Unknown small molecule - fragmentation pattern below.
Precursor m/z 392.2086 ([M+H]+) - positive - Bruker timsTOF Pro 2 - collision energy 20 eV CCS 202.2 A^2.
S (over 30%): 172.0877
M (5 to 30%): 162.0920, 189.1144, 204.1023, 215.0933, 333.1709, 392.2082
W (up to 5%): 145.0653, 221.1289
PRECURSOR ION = C22H26N5O2+
FRAGMENTS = 215.0933 C11H11N4O+, 204.1023 C12H14NO2+, 189.1144 C10H13N4+, 172.0877 C10H10N3+, 162.0920 C10H12NO+
FORMULA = C22H25N5O2
SMILES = CC(=O)NC(CC(=O)NC(c1ccccc1)c1n[nH]c(C)n1)c1ccc(C)cc1
